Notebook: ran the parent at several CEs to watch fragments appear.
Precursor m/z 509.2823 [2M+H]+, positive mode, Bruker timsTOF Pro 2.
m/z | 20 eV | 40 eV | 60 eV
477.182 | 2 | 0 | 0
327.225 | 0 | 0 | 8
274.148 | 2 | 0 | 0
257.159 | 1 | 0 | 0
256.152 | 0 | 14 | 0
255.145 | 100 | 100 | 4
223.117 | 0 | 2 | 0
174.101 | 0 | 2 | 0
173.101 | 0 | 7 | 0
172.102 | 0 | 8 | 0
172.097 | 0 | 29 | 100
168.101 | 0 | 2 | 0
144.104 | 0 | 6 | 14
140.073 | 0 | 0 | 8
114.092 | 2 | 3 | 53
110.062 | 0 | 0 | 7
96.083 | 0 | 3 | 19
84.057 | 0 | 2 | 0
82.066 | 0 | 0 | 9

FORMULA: C11H18N4O3
SMILES: COCC1(C(=O)O)CCCN1Cc1cnnn1C
